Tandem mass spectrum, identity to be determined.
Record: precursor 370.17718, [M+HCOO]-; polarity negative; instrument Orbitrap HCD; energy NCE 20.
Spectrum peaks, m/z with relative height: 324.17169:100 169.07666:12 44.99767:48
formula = C19H23N3O2
smiles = Cc1nc(-c2ccccc2)ncc1C(=O)NC1CCC(CO)CC1
